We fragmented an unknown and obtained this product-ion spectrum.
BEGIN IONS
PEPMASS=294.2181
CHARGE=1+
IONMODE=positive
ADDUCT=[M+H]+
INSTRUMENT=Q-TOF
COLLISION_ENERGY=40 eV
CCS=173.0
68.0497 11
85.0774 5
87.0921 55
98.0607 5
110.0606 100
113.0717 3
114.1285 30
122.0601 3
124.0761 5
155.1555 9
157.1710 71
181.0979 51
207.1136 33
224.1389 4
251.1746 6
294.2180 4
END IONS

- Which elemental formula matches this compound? C16H27N3O2
- Resolved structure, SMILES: CCC(C)CN1CCN(C(=O)Cc2c(C)noc2C)CC1
